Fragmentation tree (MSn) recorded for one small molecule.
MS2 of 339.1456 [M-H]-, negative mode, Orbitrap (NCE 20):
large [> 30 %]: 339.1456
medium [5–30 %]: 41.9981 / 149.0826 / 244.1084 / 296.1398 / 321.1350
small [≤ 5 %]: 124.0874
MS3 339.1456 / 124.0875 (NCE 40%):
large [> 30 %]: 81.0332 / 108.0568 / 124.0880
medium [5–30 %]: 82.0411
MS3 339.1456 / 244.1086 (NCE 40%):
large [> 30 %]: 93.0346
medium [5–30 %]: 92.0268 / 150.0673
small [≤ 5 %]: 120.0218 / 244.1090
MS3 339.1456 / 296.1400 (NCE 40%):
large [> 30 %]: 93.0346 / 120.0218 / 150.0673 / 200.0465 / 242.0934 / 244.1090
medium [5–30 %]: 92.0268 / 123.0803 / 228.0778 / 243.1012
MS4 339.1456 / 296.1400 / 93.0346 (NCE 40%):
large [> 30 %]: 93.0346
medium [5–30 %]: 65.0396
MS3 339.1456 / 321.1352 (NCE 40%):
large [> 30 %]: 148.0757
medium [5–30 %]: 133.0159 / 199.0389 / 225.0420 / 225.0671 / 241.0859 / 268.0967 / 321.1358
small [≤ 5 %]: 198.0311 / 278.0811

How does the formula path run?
C18H19N4O3-, minus C12H9NO3 gives C6H10N3-
C18H19N4O3-, minus C5H5NO gives C13H14N3O2-
C18H19N4O3-, minus CHNO gives C17H18N3O2-, minus C11H13N3O gives C6H5O-
C18H19N4O3-, minus H2O gives C18H17N4O2-
1. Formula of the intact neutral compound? C18H20N4O3
2. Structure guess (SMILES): c1cc(C(=O)Nc2c(C(N)=O)n[nH]c2C(C)C)ccc1OCCC#C
